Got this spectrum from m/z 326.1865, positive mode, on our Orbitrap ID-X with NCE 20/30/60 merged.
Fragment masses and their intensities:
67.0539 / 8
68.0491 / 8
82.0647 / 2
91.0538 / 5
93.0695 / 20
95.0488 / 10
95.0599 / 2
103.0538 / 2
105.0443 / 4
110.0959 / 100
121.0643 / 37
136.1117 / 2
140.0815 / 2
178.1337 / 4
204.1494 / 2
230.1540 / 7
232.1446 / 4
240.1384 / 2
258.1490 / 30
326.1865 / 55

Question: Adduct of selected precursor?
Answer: [M+H]+
Question: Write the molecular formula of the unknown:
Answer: C19H23N3O2
Question: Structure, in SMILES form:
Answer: CC(Oc1ccccc1)C(=O)N1C2CCC1CC(n1cccn1)C2
